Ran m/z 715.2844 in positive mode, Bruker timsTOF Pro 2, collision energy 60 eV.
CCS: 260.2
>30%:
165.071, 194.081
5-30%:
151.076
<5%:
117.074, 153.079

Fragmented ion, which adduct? [2M+H]+
Candidate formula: C20H20FNO4
Molecular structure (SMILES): O=C(NC1CCCOc2c(F)cccc21)c1ccc2c(c1)OCCCO2
Proposed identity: N-(9-fluoro-2,3,4,5-tetrahydro-1-benzoxepin-5-yl)-3,4-dihydro-2H-1,5-benzodioxepine-7-carboxamide
